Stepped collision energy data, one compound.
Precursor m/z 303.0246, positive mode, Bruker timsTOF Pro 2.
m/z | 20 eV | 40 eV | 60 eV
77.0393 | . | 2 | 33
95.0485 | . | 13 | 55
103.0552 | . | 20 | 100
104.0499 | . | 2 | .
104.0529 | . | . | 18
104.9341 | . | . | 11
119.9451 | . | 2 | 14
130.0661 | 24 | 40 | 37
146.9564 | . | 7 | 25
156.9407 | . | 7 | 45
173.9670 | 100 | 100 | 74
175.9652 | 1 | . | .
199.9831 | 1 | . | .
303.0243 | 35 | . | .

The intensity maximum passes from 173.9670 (C4H5BrN3+) at low energy to 103.0552 (C8H7+) at high energy.
Adduct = [M+H]+
Formula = C13H11BrN4
Smiles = CC(Nc1ncc(Br)cn1)c1ccc(C#N)cc1
